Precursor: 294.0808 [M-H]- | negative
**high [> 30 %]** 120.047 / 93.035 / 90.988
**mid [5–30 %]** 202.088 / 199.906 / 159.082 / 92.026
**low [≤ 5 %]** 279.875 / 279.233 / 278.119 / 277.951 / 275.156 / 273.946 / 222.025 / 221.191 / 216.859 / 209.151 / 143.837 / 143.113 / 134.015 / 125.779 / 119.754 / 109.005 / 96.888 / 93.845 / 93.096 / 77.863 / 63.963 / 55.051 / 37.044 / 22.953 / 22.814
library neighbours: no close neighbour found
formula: C14H17NO4S
groups: amide, sulfone, benzene ring
name: N-(3,4-dihydro-2H-1-benzopyran-4-yl)-1,1-dioxo-1lambda6-thiolane-3-carboxamide
smiles: O=C(NC1CCOc2ccccc21)C1CCS(=O)(=O)C1
instrument: Bruker timsTOF Pro 2
collision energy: 40 eV
ccs: 178.0
